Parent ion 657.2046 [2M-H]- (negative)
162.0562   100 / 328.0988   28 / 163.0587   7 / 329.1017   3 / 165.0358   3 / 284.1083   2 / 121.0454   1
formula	C18H16FNO4
rdbe	11
groups	carboxylic acid, amide, benzene ring, aryl fluoride
smiles	O=C(O)CC(NC(=O)c1ccc2c(c1)CCO2)c1ccc(F)cc1
instrument	Bruker timsTOF Pro 2
collision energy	60 eV
ccs	253.8
